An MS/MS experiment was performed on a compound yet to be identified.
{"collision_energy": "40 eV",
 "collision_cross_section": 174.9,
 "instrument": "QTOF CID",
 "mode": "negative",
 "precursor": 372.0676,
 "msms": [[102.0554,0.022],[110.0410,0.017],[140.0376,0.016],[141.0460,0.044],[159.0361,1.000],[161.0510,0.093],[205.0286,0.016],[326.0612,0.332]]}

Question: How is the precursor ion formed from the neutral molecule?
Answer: [M+HCOO]-
Question: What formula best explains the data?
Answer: C13H14FN3O4S
Question: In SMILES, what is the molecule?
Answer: O=S(=O)(c1cnn(-c2ccccc2F)c1)N1CC(O)C(O)C1
